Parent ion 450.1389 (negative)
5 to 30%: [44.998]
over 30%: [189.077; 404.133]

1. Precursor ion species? [M+HCOO]-
2. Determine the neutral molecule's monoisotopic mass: 405.1413
3. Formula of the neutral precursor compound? C19H18F3N5O2
4. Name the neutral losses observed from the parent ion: CH2O2 (formic acid from the adduct) to 404.133
5. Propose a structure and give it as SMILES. n1c(C)cc(C)n1-c1ccc(=O)n(CCNC(=O)c2cccc(C(F)(F)F)c2)n1
6. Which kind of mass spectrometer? Orbitrap ID-X
7. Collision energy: 20% (normalized)
